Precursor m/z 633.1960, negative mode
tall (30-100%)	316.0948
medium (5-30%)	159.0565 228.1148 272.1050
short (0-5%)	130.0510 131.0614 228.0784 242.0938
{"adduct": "[2M-H]-", "formula": "C15H15N3O5", "groups": "carboxylic acid; amide; pyridine; morpholine; pyrimidine", "smiles": "Cc1ccn2c(=O)c(C(=O)N3CCOC(C(=O)O)C3)cnc2c1", "instrument": "Bruker timsTOF Pro 2", "collision_energy": "stepped 20/40/60 eV", "ccs": "227.5"}
